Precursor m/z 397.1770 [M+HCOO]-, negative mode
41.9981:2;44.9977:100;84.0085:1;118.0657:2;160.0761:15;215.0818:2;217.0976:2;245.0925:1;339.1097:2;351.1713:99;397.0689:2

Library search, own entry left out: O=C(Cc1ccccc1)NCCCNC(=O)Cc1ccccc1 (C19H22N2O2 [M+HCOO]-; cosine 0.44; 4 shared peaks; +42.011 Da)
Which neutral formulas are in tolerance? C21H24N2O3 (+0.3 ppm), C13H26ClFN6O2 (-0.5 ppm), C16H25ClN6O (+2.7 ppm), C19H29O4P (-4.4 ppm); 24 CHNOPSFCl formulas within 5 ppm
Composition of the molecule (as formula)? C21H24N2O3
Write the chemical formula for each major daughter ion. 351.1713 C21H23N2O3-; 160.0761 C10H10NO-
Structure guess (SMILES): CC(=O)N1CCc2cc(C(=O)NCC(O)c3cc(C)cc(C)c3)ccc21
Instrument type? Orbitrap ID-X
CE: stepped or merged NCE 15/20/60
